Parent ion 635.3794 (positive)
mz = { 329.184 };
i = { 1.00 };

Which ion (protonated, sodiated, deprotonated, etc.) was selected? [2M+Na]+. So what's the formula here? C17H26N2O3. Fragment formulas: 329.184 C17H26N2NaO3+. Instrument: Bruker timsTOF Pro 2. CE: 40 eV. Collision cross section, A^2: 251.0.
